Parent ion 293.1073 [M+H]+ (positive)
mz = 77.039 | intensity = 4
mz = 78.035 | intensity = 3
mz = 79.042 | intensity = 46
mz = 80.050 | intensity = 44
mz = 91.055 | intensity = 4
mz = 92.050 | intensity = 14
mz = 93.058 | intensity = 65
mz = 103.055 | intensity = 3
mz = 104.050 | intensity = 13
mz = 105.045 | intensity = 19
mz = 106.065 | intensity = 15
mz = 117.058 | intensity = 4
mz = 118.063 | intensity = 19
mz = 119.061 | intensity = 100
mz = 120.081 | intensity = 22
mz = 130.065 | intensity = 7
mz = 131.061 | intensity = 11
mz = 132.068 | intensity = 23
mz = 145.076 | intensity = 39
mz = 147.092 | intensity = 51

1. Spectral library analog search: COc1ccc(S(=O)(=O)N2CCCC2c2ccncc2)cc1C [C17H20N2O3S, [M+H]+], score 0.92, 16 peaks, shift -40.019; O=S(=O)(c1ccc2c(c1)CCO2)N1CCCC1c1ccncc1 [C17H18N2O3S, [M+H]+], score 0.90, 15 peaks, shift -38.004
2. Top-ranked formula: C13H16N4O2S
3. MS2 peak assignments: 147.092 C9H11N2+; 119.061 C7H7N2+; 93.058 C6H7N+; 80.050 C5H6N+; 79.042 C5H5N+
4. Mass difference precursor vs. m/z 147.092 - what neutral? C4H6N2O2S
5. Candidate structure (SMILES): Cn1cc(S(=O)(=O)N2CCCC2c2ccncc2)cn1
6. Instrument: Bruker timsTOF Pro 2
7. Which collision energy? 60 eV
8. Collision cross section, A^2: 169.5
